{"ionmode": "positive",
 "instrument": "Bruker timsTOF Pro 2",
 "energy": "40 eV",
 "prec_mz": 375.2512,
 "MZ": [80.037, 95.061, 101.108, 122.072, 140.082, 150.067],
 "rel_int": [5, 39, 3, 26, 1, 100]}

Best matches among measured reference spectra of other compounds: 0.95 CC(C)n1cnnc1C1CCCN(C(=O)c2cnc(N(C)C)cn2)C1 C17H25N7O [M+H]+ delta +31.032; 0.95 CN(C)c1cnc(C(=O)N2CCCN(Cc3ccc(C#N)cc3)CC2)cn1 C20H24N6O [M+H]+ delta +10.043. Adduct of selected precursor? [M+H]+. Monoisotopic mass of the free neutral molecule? 374.2430. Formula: C19H30N6O2. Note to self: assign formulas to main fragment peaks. 150.067 C7H8N3O+, 122.072 C6H8N3+, 95.061 C5H7N2+, 80.037 C4H4N2+. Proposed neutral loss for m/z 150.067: C12H23N3O. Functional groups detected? amide, tertiary amine, piperidine, piperazine. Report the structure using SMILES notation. CN1CCN(C(=O)CC2CCN(C(=O)c3cnc(N(C)C)cn3)CC2)CC1.
